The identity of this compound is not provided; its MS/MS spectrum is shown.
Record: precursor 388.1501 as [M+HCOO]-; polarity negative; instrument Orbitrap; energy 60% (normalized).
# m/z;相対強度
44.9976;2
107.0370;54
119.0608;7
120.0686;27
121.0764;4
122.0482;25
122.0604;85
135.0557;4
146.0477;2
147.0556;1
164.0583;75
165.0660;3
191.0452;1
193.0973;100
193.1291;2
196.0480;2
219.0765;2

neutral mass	343.1532
precursor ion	C19H22N3O6-
fragments	193.0973 C10H13N2O2-; 164.0583 C8H8N2O2-; 122.0604 C7H8NO-
formula	C18H21N3O4
rdbe	10
groups	ester; methoxy; urea; benzene ring; pyridine
smiles	CCOC(=O)c1cc(NC(=O)Nc2cccc(OC)c2)c(C)nc1C
